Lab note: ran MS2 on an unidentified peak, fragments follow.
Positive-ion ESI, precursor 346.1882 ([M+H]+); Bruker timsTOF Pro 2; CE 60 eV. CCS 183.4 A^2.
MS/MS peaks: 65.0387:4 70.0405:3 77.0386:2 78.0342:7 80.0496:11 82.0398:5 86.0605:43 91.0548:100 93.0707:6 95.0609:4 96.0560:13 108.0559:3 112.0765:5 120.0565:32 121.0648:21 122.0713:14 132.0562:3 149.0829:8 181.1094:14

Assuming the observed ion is [M+H]+, M is 346.1882 - 1.0073 = 345.1809 Da.
Elemental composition C17H23N5O3 (+2.4 ppm, RDBE 9), picked from 36 formulas within 10 ppm.
Assign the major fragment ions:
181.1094 C8H13N4O+, loss of C9H11NO2
122.0713 C6H8N3+, loss of C11H16N2O3
121.0648 C8H9O+, loss of C9H15N5O2
120.0565 C6H6N3+, loss of C11H18N2O3
96.0560 C4H6N3+, loss of C13H18N2O3
91.0548 C7H7+, loss of C10H17N5O3; benzyl/tropylium
86.0605 C4H8NO+, loss of C13H16N4O2
Observed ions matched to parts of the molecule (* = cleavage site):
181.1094 *CN1CC(OC)CC1c1ncn[nH]1
121.0648 *Cc1ccccc1OC
96.0560 *CC(*)c1ncn[nH]1
91.0548 *Cc1ccccc1*
Identified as COc1ccccc1CNC(=O)CN1CC(OC)CC1c1ncn[nH]1 (molecular formula C17H23N5O3).
